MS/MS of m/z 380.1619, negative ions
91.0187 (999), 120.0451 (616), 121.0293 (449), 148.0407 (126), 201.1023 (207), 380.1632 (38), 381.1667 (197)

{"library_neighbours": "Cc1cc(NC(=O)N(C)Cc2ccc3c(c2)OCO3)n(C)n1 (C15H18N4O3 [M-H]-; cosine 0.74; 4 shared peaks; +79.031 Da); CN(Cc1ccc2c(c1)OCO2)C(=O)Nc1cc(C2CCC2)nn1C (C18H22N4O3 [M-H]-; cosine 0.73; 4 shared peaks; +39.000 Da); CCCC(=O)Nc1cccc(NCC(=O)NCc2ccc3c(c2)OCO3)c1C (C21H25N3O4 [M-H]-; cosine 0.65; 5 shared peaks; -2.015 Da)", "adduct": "[M-H]-", "neutral_mass": "381.1689", "candidate_formulas": "C21H23N3O4 (+0.8 ppm), C17H19N9O2 (+7.9 ppm), C17H33ClNO2PS (+8.8 ppm), C16H26ClF6N (+8.9 ppm); 78 CHNOPSFCl formulas within 10 ppm", "formula": "C21H23N3O4", "rdbe": "12", "smiles": "CC(Nc1ccc(N2CCCC2=O)cc1)C(=O)NCc1ccc2c(c1)OCO2", "instrument": "Bruker timsTOF Pro 2", "collision_energy": "40 eV", "ccs": "208.4"}
